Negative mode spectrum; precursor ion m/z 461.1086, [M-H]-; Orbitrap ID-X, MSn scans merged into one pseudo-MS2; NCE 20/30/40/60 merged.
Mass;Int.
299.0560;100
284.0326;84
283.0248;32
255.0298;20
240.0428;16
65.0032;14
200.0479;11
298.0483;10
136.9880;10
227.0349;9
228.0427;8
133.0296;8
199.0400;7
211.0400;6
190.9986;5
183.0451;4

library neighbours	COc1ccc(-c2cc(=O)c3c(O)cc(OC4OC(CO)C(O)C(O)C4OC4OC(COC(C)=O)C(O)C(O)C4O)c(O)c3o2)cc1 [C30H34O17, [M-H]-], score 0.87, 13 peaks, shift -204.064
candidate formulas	C22H22O11 (-0.7 ppm), C20H25Cl2F5O2 (+1.5 ppm), C15H27F5O6S2 (-2.3 ppm), C16H28Cl2N2O9 (-2.8 ppm); 181 CHNOPSFCl formulas within 5 ppm
formula	C22H22O11
class	Phenylpropanoids and polyketides / Isoflavonoids
groups	phenol, alcohol, methoxy, glycoside, benzene ring
smiles	c1c(OC2OC(CO)C(O)C(O)C2O)c(OC)c(O)c2c(=O)c(-c3ccc(O)cc3)coc12
name	Tectoridin
main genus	Iris
